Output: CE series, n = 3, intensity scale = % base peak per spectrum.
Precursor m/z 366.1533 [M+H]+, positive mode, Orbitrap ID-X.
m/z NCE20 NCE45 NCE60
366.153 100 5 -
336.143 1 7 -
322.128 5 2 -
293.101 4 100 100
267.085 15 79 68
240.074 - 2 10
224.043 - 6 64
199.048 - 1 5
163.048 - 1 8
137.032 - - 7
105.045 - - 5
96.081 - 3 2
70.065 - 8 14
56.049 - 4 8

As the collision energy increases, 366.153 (C17H19F3N5O+) gives way to 293.101 (C14H12F3N4+) as the dominant ion.
1. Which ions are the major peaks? 293.101 C14H12F3N4+; 267.085 C12H10F3N4+; 224.043 C10H5F3N3+; 70.065 C4H8N+
2. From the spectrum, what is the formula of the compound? C17H18F3N5O
3. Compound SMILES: FC(F)(F)c1cc(N2CCN(C3COC3)CC2)nc(-c2cccnc2)n1
